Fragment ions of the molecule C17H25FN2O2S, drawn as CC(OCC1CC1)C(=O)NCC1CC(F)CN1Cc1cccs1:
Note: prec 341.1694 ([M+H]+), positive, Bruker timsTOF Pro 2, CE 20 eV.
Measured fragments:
abundant | 97.0114, 341.1700 [C17H26FN2O2S+]
less abundant | 198.0749 [C10H13FNS+], 243.1507 [C12H20FN2O2+], 257.1666 [C13H22FN2O2+], 287.1229 [C13H20FN2O2S+]
low abundance | 151.0581 [C9H11S+]
CCS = 180.6
